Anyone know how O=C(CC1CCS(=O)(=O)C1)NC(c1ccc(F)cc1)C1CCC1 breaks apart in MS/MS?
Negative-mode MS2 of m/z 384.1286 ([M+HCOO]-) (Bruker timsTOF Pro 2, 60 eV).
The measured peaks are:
> 63.963 <1.00> = O2S-
> 64.971 <0.35> = HO2S-
> 78.987 <0.14> = CH3O2S-
> 80.050 <0.14> = C5H6N-
> 83.050 <0.05> = C5H7O-
> 95.030 <0.55> = C6H4F-
> 133.049 <0.05>
> 149.028 <0.12> = C5H9O3S-
> 150.073 <0.15> = C9H9FN-
> 175.076 <0.04>
> 176.052 <0.32> = C10H7FNO-
> 192.081 <0.20>
> 192.085 <0.04>
> 204.084 <0.05> = C12H11FNO-
> 220.115 <0.07> = C13H15FNO-
> 272.147 <0.09>
Collision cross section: 189.2
